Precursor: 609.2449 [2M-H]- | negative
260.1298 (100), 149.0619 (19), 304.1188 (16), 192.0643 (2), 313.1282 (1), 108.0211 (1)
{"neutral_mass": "305.1263", "formula": "C16H19NO5", "smiles": "O=C(O)C1CCCN(C(=O)c2ccc3c(c2)OCCCO3)C1", "name": "1-(3,4-dihydro-2H-1,5-benzodioxepine-7-carbonyl)piperidine-3-carboxylic acid", "instrument": "Bruker timsTOF Pro 2", "collision_energy": "60 eV", "ccs": "234.6"}
